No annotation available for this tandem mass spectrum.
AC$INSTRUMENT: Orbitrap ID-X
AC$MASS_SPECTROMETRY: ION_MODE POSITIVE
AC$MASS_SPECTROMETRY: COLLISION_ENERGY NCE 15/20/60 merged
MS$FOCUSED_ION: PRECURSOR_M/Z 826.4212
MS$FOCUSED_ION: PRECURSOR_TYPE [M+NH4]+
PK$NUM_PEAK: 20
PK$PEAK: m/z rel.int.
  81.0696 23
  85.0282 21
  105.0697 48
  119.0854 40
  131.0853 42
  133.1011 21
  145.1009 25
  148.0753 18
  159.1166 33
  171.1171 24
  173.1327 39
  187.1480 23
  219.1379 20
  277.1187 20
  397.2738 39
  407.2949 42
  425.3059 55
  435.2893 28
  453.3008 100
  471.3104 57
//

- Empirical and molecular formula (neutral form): C41H60O16
- Give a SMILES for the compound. C=C1CCC2(C(=O)OC3OC(CO)C(O)C(O)C3O)CCC3(C)C(=CCC4C5(C)CC(O)C(OC6OC(C(=O)O)C(O)C(O)C6O)C(C)(C=O)C5CCC43C)C2C1
